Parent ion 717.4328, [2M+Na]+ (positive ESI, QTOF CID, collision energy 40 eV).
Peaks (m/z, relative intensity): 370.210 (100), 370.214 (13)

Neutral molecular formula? C19H29N3O3. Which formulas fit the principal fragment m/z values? 370.210 C19H29N3NaO3+. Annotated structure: COc1ccc(CCC(C)NC(=O)N2CCC(CC(N)=O)CC2)cc1.
